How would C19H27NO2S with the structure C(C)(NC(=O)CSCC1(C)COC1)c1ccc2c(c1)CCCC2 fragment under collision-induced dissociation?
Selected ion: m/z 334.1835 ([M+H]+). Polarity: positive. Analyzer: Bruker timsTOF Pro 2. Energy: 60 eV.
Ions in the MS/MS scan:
91.0548	184	C7H7+
115.0546	186	C9H7+
117.0704	999	C9H9+
129.0703	67	C10H9+
130.0780	80	C10H10+
131.0859	248	C10H11+
159.1171	208	C12H15+
Ion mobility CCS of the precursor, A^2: 185.3
